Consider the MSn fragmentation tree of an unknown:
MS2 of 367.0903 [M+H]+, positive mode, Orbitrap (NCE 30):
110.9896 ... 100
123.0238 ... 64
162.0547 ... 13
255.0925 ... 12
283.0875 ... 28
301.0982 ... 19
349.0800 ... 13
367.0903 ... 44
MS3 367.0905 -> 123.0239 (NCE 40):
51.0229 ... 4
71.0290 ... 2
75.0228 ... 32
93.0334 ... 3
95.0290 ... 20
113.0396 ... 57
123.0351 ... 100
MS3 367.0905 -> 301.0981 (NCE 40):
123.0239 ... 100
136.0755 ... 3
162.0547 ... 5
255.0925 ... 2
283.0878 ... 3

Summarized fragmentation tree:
C20H16FN2O2S+ -(C13H12N2OS)-> C7H4FO+
{"formula": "C20H15FN2O2S", "smiles": "O=C(Nc1ccc2c(c1)N(C(=O)c1cccs1)CC2)c1ccc(F)cc1"}
